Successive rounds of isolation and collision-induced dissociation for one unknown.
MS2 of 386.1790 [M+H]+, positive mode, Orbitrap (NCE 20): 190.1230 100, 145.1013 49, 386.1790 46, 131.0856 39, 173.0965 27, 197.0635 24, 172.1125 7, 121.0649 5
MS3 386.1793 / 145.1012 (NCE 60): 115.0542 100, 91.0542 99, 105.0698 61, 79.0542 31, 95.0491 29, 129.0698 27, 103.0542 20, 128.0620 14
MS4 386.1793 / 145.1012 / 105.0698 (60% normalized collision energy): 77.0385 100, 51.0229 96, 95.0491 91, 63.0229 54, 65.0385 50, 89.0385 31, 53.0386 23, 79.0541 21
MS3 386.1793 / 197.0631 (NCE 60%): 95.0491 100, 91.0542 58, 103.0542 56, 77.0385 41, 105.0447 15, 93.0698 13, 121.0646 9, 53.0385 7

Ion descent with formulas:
C22H28NO3S+, minus C11H15NO3S gives C11H13+, minus C3H4 gives C8H9+
C22H28NO3S+, minus C12H15NO gives C10H13O2S+
Formula: C22H27NO3S
Smiles: CCS(=O)(=O)c1ccc(C(C)NC(=O)C2(c3cccc(C)c3)CCC2)cc1
